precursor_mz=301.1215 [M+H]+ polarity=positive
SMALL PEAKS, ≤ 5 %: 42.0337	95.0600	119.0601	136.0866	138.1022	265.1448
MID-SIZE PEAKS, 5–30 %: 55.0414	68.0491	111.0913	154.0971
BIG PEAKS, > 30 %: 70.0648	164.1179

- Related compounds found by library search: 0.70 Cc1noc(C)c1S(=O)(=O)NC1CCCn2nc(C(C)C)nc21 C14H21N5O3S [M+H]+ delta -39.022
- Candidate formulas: C16H17ClN4 (+0.2 ppm), C13H18ClFN4O (-3.6 ppm), C10H21FN2O5S (-4.3 ppm), C15H21ClO4 (+4.6 ppm); 19 CHNOPSFCl formulas within 5 ppm
- Predicted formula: C16H17ClN4
- Major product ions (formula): 265.1448 C16H17N4+; 42.0337 C2H4N+
- Tentative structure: c1(Cl)ccc(-c2nn3c(N(C)C)cc(C)nc3c2C)cc1
- Which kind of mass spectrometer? Orbitrap ID-X
- CE: NCE 60%
